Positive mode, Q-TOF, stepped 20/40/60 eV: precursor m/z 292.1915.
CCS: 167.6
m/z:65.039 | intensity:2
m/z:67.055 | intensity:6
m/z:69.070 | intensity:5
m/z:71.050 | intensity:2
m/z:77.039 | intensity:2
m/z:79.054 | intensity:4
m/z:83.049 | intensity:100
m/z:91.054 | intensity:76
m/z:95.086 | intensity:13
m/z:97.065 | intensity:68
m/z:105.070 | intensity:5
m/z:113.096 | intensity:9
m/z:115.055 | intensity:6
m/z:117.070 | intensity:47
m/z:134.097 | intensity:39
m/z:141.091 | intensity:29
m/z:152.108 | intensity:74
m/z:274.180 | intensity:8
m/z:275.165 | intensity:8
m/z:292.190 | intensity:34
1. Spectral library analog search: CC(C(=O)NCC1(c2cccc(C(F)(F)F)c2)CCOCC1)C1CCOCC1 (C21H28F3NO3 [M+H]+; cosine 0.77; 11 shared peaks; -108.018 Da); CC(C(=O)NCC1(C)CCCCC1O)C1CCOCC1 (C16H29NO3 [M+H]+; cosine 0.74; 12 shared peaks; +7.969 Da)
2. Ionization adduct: [M+H]+
3. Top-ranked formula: C17H25NO3
4. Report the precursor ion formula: C17H26NO3+
5. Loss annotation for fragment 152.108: C8H12O2
6. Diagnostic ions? 91.054 = benzyl/tropylium
7. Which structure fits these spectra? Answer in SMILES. CC(C(=O)NC(CO)Cc1ccccc1)C1CCOCC1
